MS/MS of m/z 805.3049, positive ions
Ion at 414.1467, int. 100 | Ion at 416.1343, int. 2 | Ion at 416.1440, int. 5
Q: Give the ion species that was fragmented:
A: [2M+Na]+
Q: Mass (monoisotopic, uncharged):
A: 391.1566
Q: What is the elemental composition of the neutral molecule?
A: C19H25N3O4S
Q: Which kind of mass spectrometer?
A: Bruker timsTOF Pro 2
Q: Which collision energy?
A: 60 eV
Q: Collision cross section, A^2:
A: 289.3
